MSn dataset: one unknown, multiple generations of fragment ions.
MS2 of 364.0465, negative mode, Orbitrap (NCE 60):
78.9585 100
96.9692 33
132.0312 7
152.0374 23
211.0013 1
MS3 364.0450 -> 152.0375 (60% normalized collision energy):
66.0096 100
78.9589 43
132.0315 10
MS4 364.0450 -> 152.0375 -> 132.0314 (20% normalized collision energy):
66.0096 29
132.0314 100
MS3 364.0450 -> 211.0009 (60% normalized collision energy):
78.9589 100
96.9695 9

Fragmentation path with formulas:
C10H12FN5O7P- -(C5H9O7P)-> C5H3FN5- -(FH)-> C5H2N5-
Question: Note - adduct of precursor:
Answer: [M-H]-
Question: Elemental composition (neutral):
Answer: C10H13FN5O7P
Question: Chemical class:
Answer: Purine ribonucleotides
Question: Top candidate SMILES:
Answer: Nc1nc(F)nc2c1ncn2C1OC(COP(=O)(O)O)C(O)C1O
Question: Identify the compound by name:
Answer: fludarabine phosphate
